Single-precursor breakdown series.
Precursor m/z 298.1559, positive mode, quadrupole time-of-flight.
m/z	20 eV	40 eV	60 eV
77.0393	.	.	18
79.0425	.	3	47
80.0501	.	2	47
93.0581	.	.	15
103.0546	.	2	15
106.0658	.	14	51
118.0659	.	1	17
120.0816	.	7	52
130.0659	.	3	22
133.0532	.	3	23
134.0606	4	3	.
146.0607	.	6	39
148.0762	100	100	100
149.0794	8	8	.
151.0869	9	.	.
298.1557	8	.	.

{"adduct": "[M+H]+", "formula": "C17H19N3O2", "smiles": "Cc1cnc(C(=O)NC2CCOC2c2ccncc2)c(C)c1"}
